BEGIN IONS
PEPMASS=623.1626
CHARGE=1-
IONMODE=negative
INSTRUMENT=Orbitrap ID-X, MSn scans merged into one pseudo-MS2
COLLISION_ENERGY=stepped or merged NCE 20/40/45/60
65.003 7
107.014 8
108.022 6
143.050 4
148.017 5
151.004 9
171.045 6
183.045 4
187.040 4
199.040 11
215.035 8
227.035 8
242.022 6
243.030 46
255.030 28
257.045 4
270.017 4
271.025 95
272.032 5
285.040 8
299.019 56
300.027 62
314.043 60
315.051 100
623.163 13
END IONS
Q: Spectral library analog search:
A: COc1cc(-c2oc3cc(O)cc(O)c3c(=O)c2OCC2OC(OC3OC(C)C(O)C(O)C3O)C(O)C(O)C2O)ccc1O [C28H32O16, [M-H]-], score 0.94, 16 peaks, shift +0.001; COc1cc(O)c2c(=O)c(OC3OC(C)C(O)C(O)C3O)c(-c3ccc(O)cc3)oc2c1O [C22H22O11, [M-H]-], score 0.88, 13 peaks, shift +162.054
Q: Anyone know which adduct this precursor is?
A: [M-H]-
Q: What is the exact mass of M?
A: 624.1690
Q: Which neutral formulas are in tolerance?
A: C28H32O16 (+1.3 ppm), C27H28ClF3N6O6 (-2.0 ppm), C36H25ClN6O3 (+3.5 ppm), C21H32F4N4O11S (-4.1 ppm); 524 CHNOPSFCl formulas within 5 ppm
Q: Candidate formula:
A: C28H32O16
Q: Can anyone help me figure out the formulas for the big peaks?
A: 315.051 C16H11O7-, 300.027 C15H8O7-, 271.025 C14H7O6-
Q: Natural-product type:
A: Shikimates and Phenylpropanoids > Flavonoids
Q: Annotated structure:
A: COc1cc(-c2oc3cc(O)cc(O)c3c(=O)c2OC2OC(COC3OC(C)C(O)C(O)C3O)C(O)C(O)C2O)ccc1O
